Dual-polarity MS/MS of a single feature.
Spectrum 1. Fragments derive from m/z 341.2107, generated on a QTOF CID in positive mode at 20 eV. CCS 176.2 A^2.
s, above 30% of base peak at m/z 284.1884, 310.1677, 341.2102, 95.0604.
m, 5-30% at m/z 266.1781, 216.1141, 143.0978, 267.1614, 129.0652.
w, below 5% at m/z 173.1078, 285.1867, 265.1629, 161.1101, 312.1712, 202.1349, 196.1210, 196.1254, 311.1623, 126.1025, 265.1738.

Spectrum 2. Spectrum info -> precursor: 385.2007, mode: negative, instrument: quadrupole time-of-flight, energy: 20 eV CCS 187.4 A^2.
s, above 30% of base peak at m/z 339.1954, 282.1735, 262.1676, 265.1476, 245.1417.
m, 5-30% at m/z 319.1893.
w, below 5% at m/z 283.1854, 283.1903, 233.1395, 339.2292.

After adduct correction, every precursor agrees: 340.2034 from 341.2107 as [M+H]+, 340.2025 from 385.2007 as [M+HCOO]-.
Q: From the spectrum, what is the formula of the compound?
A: C15H25FN6O2
Q: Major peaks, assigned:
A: from the [M+H]+ precursor, 310.1677 C14H21FN5O2+, 284.1884 C13H23FN5O+, 266.1781 C13H21FN5+, 216.1141 C9H15FN3O2+, 95.0604 C5H7N2+
Q: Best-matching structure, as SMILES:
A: CNC(=O)NCCC(=O)NCC1CC(F)CN1Cc1ccnn1C
